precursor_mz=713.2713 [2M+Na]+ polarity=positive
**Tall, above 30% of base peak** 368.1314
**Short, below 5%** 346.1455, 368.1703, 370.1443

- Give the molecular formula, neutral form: C14H18F3N5O2
- Instrument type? Bruker timsTOF Pro 2
- CE: stepped 20/40/60 eV
- Collision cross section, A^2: 254.2
